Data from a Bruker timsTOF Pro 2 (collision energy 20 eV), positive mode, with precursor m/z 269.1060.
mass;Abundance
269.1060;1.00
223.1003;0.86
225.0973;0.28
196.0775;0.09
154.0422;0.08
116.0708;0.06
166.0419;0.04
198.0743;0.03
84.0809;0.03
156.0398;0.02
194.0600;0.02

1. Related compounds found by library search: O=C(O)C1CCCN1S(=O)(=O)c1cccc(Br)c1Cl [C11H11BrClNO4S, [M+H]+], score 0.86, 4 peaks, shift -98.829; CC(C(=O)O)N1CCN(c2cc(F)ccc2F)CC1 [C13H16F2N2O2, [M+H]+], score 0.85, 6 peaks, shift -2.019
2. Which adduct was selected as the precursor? [M+H]+
3. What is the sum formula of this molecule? C13H17ClN2O2
4. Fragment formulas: 223.1003 C12H16ClN2+, 166.0419 C9H9ClN+, 154.0422 C8H9ClN+, 116.0708 C5H10NO2+
5. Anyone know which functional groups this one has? carboxylic acid; tertiary amine; aniline nitrogen; benzene ring; piperazine; aryl chloride
6. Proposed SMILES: CC(C(=O)O)N1CCN(c2ccc(Cl)cc2)CC1
